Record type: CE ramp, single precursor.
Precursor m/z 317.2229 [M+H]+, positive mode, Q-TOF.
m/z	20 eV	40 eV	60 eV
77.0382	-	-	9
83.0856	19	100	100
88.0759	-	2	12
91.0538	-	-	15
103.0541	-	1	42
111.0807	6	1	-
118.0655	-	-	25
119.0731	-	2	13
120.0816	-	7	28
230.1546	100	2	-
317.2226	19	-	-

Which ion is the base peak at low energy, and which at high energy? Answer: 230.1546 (C15H20NO+) and 83.0856 (C6H11+), respectively.
{"formula": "C19H28N2O2", "smiles": "c1ccccc1C(CNC(=O)C1(CC)CCC1)N1CCOCC1"}
